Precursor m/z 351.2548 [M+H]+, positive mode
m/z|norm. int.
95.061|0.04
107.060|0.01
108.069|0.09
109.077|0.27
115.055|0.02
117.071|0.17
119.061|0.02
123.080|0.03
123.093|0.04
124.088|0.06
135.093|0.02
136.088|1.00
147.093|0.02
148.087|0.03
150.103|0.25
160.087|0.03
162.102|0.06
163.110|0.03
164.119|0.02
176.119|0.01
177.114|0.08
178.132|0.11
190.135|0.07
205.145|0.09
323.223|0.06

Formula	C22H30N4
Fragments	205.145 C11H17N4+, 190.135 C11H16N3+, 177.114 C9H13N4+, 150.103 C8H12N3+, 136.088 C7H10N3+, 117.071 C9H9+, 109.077 C6H9N2+, 108.069 C6H8N2+
Rdbe	10
Smiles	Cc1cc(N2CCC(NCc3ccc(C4CCC4)cc3)CC2)nc(C)n1
Instrument	Bruker timsTOF Pro 2
Collision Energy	60 eV
Ccs	201.3
